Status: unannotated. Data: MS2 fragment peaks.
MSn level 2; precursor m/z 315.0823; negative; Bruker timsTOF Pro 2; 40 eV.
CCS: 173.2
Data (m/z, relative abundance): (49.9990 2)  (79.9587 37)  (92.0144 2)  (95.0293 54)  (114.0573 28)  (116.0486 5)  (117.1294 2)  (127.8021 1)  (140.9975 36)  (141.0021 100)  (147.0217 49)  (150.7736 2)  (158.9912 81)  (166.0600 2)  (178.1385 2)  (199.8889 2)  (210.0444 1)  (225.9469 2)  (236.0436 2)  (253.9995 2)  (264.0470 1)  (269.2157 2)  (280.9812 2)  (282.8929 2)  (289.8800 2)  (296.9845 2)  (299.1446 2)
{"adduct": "[M-H]-", "formula": "C13H17FN2O4S", "smiles": "C1CN(C(C)C(=O)O)CCN1S(=O)(=O)c1ccccc1F", "name": "2-[4-(2-fluorobenzenesulfonyl)piperazin-1-yl]propanoic acid"}
